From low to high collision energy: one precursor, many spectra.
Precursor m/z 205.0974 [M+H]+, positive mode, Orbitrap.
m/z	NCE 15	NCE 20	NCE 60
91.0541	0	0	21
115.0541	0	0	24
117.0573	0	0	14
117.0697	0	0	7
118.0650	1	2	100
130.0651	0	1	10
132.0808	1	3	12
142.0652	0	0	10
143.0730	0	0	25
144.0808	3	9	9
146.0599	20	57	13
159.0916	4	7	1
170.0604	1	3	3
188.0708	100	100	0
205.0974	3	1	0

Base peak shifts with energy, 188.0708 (C11H10NO2+) first, then 118.0650 (C8H8N+) at the top of the ramp.
Question: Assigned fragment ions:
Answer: 188.0708 C11H10NO2+; 143.0730 C10H9N+; 142.0652 C10H8N+; 132.0808 C9H10N+; 118.0650 C8H8N+; 117.0573 C8H7N+; 115.0541 C9H7+
Question: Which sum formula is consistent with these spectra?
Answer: C11H12N2O2
Question: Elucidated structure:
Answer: c12ccccc1[nH]cc2CC(N)C(=O)O
Question: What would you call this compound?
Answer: tryptophan
Question: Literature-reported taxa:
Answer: Atractylodes lancea, Solanum lycopersicum, Caenorhabditis elegans, Pisum sativum and others
